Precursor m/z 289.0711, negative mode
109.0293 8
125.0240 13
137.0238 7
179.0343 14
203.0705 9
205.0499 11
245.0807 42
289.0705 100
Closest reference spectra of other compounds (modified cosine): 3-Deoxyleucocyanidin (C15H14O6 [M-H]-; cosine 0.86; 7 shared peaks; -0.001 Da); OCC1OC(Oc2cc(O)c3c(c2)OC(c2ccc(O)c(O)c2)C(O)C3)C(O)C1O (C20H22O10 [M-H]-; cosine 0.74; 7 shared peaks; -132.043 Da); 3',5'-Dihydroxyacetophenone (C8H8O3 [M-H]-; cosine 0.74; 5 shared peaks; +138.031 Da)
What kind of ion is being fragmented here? [M-H]-
Exact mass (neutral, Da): 290.0790
Formulas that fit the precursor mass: C15H14O6 (-2.3 ppm), C12H6N10 (+2.4 ppm), C8H11FN6O5 (+3.0 ppm), C13H14ClF3N2 (-4.8 ppm); 23 CHNOPSFCl formulas within 5 ppm
Give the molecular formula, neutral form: C15H14O6
So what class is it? Flavans
Where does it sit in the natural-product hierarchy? Shikimates and Phenylpropanoids; Flavonoids
Annotated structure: Oc1cc(O)c2c(c1)OC(c1ccc(O)c(O)c1)C(O)C2
Reported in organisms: Camellia sinensis, Vitis vinifera and 508 more
MS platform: Orbitrap ID-X
CE: 20% (normalized)
